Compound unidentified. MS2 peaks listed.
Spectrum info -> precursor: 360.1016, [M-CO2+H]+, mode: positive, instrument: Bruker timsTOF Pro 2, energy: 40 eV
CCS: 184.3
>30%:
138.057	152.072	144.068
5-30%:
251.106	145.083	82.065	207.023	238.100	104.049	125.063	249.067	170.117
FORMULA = C18H17N3O6S
RDBE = 12
NAME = 3,4-dimethoxy-5-(1-phenyl-1H-pyrazole-4-sulfonamido)benzoic acid
SMILES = COc1cc(C(=O)O)cc(NS(=O)(=O)c2cnn(-c3ccccc3)c2)c1OC
